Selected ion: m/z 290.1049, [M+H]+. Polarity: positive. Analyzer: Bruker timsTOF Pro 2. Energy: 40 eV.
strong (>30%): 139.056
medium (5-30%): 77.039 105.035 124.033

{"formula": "C13H12FN5O2", "name": "3-[(3-fluoro-4-methoxyphenyl)methyl]-7-methyl-3H,4H,7H-pyrazolo[3,4-d][1,2,3]triazin-4-one", "smiles": "COc1ccc(Cn2nnc3c(cnn3C)c2=O)cc1F"}
